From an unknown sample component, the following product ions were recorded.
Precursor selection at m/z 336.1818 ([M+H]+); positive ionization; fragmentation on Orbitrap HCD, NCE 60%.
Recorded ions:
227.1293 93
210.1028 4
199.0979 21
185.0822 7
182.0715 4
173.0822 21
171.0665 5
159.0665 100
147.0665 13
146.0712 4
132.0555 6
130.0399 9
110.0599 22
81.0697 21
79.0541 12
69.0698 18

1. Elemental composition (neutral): C19H21N5O
2. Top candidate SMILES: Cc1cnccc1OCC1CCN(c2ncnc3cnccc23)CC1
3. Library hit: 3-methyl-4-[(1-{pyrido[3,4-d]pyrimidin-4-yl}piperidin-4-yl)methoxy]pyridine
